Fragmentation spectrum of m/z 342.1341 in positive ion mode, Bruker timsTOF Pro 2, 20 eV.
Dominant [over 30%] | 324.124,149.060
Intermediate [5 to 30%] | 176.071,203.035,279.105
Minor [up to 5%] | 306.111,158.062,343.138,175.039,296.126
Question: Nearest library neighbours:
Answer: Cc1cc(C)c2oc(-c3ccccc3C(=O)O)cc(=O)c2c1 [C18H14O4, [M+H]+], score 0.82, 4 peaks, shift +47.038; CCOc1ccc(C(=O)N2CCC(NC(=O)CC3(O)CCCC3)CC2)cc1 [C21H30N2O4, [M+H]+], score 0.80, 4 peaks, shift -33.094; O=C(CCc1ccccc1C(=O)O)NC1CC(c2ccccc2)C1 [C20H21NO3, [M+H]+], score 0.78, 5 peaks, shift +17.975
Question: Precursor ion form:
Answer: [M+H]+
Question: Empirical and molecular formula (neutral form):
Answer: C19H19NO5
Question: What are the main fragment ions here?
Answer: 324.124 C19H18NO4+; 279.105 C18H15O3+; 203.035 C11H7O4+; 176.071 C10H10NO2+; 149.060 C9H9O2+
Question: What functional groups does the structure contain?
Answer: carboxylic acid, amide, benzene ring
Question: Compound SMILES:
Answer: c1cc(CCNC(=O)C2Oc3ccccc3OC2C)cc(C(=O)O)c1
